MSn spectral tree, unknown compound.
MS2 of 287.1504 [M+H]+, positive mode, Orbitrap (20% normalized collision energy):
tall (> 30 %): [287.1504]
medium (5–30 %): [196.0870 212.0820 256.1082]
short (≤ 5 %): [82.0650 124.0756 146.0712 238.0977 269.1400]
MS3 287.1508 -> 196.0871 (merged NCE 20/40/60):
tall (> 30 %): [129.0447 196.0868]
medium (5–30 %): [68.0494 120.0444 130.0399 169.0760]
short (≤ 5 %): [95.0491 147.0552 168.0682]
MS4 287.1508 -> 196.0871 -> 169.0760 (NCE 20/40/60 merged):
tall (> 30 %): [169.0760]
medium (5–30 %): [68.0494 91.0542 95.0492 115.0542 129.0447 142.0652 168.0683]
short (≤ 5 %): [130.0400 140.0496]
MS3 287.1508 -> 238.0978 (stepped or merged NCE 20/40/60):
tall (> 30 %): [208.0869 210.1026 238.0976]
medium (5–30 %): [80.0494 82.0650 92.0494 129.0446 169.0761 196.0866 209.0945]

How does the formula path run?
C15H19N4O2+ -(C3H9NO2)-> C12H10N3+ -(CHN)-> C11H9N2+
C15H19N4O2+ -(CH7NO)-> C14H12N3O+
FORMULA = C15H18N4O2
SMILES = CNC(=O)CC1CN(c2ncc3ccccc3n2)CC1O
